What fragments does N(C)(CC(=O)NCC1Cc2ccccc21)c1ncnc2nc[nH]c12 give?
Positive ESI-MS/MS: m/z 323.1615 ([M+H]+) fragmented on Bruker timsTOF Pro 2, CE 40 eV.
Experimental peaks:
mz[190.073] = 6.0 <C8H8N5O+> | mz[162.078] = 100.0 <C7H8N5+> | mz[135.067] = 10.4 | mz[121.052] = 3.3 <C5H5N4+> | mz[117.071] = 5.4 <C9H9+> | mz[115.055] = 2.4 <C9H7+>
